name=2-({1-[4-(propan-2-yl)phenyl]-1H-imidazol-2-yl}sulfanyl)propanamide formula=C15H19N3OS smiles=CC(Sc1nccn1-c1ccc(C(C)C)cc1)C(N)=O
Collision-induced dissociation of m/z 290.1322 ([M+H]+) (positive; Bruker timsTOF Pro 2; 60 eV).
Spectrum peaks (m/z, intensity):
big peaks: 91.0545, 105.0702, 117.0577, 118.0656, 131.0858, 143.0734, 169.0764, 171.0921, 175.0330, 201.0486, 202.0552, 203.0634, 217.0792, 229.0794. mid-size peaks: 125.0171.
CCS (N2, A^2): 170.0
